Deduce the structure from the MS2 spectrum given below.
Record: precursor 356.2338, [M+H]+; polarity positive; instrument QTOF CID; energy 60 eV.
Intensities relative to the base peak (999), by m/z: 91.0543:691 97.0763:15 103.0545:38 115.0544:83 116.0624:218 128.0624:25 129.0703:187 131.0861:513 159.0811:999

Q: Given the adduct [M+H]+, what is the neutral mass? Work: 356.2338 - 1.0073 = 355.2265 Da.
Q: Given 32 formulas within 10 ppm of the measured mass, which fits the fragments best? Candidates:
C21H29N3O2 +1.5 ppm, 100%
C16H30ClN7 +3.9 ppm, 89%
C14H26FN9O +5.9 ppm, 100%
Tie-break: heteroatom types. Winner C21H29N3O2 (+1.5 ppm, RDBE 9); runner-up C14H26FN9O needs more element kinds.
Fragment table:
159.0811 C11H11O+, loss of C10H19N3O
131.0861 C10H11+, loss of C11H19N3O2
129.0703 C10H9+, loss of C11H21N3O2
116.0624 C9H8+, loss of C12H22N3O2
115.0544 C9H7+, loss of C12H23N3O2
103.0545 C8H7+, loss of C13H23N3O2
91.0543 C7H7+, loss of C14H23N3O2; benzyl/tropylium
Here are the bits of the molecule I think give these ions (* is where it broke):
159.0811 *C(=O)c1ccc2c(c1)CCCC2
131.0861 *c1ccc2c(c1)CCCC2
129.0703 *c1ccc2c(c1)CCCC2
Identified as 1-(pyrrolidin-1-yl)-2-[4-(5,6,7,8-tetrahydronaphthalene-2-carbonyl)piperazin-1-yl]ethan-1-one (C21H29N3O2); SMILES: O=C(CN1CCN(C(=O)c2ccc3c(c2)CCCC3)CC1)N1CCCC1
